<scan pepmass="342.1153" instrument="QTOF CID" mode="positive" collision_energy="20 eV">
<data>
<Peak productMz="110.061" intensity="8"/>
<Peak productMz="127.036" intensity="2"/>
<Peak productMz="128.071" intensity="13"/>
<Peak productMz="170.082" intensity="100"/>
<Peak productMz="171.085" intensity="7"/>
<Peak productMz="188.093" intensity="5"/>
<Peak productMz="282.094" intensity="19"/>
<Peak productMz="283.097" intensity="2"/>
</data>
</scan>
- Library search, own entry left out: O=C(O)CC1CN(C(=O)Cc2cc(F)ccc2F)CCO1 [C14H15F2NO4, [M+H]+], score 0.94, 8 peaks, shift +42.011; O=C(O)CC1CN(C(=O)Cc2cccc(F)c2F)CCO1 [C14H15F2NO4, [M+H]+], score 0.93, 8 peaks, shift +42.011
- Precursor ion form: [M+H]+
- Mass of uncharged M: 341.1075
- Molecular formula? C16H17F2NO5
- Top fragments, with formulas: 282.094 C14H14F2NO3+, 188.093 C8H14NO4+, 128.071 C6H10NO2+
- Structure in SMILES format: COC(=O)C(NC(=O)Cc1cccc(F)c1F)C1CC(C(=O)O)C1
- Title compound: 3-{1-[2-(2,3-difluorophenyl)acetamido]-2-methoxy-2-oxoethyl}cyclobutane-1-carboxylic acid
